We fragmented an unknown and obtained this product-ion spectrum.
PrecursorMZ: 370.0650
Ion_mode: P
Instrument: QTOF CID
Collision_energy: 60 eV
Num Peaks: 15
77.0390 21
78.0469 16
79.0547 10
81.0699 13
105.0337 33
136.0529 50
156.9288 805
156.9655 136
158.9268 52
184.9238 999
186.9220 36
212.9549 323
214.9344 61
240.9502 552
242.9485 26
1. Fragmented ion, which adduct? [M+H]+
2. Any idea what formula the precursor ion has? C16H21BrNO4+
3. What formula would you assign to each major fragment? 240.9502 C9H6BrO3+; 214.9344 C7H4BrO3+; 212.9549 C8H6BrO2+; 184.9238 C6H2BrO2+; 156.9655 C6H6Br+; 156.9288 C5H2BrO+; 136.0529 C8H8O2+; 105.0337 C7H5O+
4. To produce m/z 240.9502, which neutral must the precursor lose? C7H15NO
5. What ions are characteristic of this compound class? 105.0337 = benzoyl; 77.0390 = phenyl
6. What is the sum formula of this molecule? C16H20BrNO4
7. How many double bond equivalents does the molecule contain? 7
8. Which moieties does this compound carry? amide; methoxy; benzene ring; aryl bromide
9. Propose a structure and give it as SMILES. COC1(C(C)NC(=O)c2cc(Br)c3c(c2)OCCO3)CCC1
